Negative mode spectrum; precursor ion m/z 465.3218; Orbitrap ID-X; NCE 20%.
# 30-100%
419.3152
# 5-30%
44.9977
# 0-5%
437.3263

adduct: [M+HCOO]-
precursor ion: C27H45O6-
formula: C26H44O4
groups: carboxylic acid, alcohol, steroid-type tetracycle
smiles: C(CC(=O)O)C(C)C1CCC2C3C(O)C(CC)C4CC(O)CCC4(C)C3CCC12C
name: Obeticholic acid
